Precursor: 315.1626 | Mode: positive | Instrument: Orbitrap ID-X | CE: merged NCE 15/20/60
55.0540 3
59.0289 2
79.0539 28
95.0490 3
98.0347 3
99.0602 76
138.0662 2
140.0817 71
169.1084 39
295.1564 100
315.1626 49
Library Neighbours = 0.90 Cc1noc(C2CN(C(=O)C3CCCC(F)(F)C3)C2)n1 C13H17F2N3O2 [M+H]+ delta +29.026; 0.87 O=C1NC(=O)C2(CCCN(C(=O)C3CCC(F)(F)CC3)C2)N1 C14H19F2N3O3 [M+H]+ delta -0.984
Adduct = [M+H]+
Candidate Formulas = C14H20F2N4O2 (-0.3 ppm), C14H28F2OS2 (+1.1 ppm), C17H22N4S (-3.8 ppm), C11H21F3N4O3 (-4.0 ppm); 17 CHNOPSFCl formulas within 5 ppm
Formula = C14H20F2N4O2
Precursor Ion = C14H21F2N4O2+
Fragments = 295.1564 C14H20FN4O2+; 169.1084 C7H13N4O+; 140.0817 C6H10N3O+; 99.0602 C6H8F+; 98.0347 C3H4N3O+; 95.0490 C6H7O+; 79.0539 C6H7+; 55.0540 C4H7+
Smiles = O=C(C1CCC(F)(F)CC1)N1CCCC(c2nc(=O)[nH][nH]2)C1
